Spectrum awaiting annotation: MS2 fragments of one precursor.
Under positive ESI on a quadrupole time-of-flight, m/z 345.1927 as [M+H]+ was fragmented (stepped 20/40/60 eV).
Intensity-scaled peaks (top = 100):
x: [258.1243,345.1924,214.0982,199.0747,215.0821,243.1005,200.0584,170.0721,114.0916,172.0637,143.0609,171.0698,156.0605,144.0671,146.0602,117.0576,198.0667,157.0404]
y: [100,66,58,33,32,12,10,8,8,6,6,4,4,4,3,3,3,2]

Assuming [M+H]+, subtracting the adduct gives 345.1927 - 1.0073 = 344.1854 Da for the neutral.
10 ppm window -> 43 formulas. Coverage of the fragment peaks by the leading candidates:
C9H26FN8O3P +1.4 ppm, 73%
C18H24N4O3 +1.7 ppm, 96%
C10H28N6O5S +3.6 ppm, 57%
C11H21FN10O2 +6.2 ppm, 91%
Given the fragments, C18H24N4O3 is the most plausible formula (+1.7 ppm; RDBE 9).
My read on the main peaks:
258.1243 C14H16N3O2+, loss of morpholine (C4H9NO)
215.0821 C12H11N2O2+, loss of C6H14N2O
214.0982 C12H12N3O+, loss of C6H13NO2
200.0584 C11H8N2O2+, loss of C7H17N2O
172.0637 C10H8N2O+, loss of C8H17N2O2
170.0721 C10H8N3+, loss of C8H17NO3
143.0609 C9H7N2+, loss of C9H18N2O3
114.0916 C6H12NO+, loss of C12H13N3O2
Q: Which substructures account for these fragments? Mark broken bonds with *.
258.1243 *CCNC(=O)c1ccn(-c2cc(C)ccc2OC)n1
215.0821 *C(=O)c1ccn(-c2cc(C)ccc2OC)n1
214.0982 *CNC(=O)c1ccn(-c2cc(C)ccc2*)n1
114.0916 *CCN1CCOCC1
So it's COc1ccc(C)cc1-n1ccc(C(=O)NCCN2CCOCC2)n1, which fits C18H24N4O3.
